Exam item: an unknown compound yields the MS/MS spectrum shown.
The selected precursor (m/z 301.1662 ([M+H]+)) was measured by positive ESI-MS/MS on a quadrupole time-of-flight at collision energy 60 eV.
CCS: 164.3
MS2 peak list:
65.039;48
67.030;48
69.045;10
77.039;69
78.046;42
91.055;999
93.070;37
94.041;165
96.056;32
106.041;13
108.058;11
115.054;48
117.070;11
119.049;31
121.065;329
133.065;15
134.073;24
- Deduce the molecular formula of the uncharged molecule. C16H20N4O2
- In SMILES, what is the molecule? COc1ccccc1CC(C)N(C)C(=O)c1nccnc1N
